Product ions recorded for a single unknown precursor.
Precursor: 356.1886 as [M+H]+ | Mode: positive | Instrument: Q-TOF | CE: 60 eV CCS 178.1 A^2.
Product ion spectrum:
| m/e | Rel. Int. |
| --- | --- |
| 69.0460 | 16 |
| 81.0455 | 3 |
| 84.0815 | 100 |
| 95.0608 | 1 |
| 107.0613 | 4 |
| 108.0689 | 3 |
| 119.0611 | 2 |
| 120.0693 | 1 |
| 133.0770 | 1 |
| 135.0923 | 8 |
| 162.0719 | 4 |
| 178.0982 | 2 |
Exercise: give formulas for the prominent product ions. 162.0719 C10H9FN+; 84.0815 C5H10N+; 69.0460 C3H5N2+. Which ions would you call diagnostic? 84.0815 = tetrahydropyridinium (piperidine type). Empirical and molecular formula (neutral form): C19H22FN5O. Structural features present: urea, benzene ring, indole, piperidine, imidazole, aryl fluoride. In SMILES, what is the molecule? O=C(NCCc1c[nH]c2cc(F)ccc12)N1CCCCC1c1ncc[nH]1.
